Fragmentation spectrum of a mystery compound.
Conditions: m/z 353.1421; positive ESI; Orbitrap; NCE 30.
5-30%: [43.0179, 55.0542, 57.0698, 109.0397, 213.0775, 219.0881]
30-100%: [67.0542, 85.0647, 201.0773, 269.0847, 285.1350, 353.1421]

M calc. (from [M+H]+): 353.1421 - 1.0073 = 352.1348 Da
Of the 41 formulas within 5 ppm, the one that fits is C16H18F2N4O3 (+0.4 ppm, RDBE 9).
Breaking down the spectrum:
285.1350 C15H17N4O2+, loss of CH2F2O
269.0847 C11H11F2N4O2+, loss of C5H8O
219.0881 C10H11N4O2+, loss of C6H8F2O
213.0775 C11H9N4O+, loss of C5H10F2O2
201.0773 C10H9N4O+, loss of C6H10F2O2
85.0647 C5H9O+, loss of C11H10F2N4O2
67.0542 C5H7+, loss of C11H12F2N4O3
57.0698 C4H9+, loss of C12H10F2N4O3; butyl cation
43.0179 C2H3O+, loss of C14H16F2N4O2
Which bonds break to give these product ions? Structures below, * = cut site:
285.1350 *c1ccc(NC(=O)c2cnn(C3CCOCC3)c2C)cn1
269.0847 *n1ncc(C(=O)Nc2ccc(OC(F)F)nc2)c1C
219.0881 *Oc1ccc(NC(=O)c2cnn(*)c2C)cn1
201.0773 *c1ccc(NC(=O)c2cnn(*)c2C)cn1
Conclusion: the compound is Cc1c(C(=O)Nc2ccc(OC(F)F)nc2)cnn1C1CCOCC1, formula C16H18F2N4O3.
